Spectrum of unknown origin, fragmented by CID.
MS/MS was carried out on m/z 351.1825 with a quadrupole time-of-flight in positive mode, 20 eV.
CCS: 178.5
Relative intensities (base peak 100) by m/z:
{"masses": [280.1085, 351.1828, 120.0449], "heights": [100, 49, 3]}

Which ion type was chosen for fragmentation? [M+H]+
Neutral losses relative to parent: C4H9N (pyrrolidine) to 280.1085
Q: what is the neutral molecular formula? C20H22N4O2
Report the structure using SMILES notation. O=C(Nc1ccc(C(=O)N2CCCC2)cc1)C1CCc2ncncc2C1
